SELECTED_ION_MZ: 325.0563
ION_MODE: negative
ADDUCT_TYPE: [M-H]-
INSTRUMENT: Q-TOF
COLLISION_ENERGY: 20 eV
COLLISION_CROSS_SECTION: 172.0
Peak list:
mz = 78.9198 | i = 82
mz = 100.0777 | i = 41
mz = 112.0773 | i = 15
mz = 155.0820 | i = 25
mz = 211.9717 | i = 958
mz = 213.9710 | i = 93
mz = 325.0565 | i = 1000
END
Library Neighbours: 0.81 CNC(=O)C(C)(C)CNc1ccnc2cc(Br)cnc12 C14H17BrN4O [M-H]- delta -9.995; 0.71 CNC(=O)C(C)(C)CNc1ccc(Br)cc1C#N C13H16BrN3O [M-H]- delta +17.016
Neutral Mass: 326.0630
Formula: C14H19BrN2O2
Diagnostic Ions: 78.9198 = bromide
Groups: amide, benzene ring, aryl bromide
Smiles: CCCNC(=O)CCNC(=O)c1cc(C)cc(Br)c1
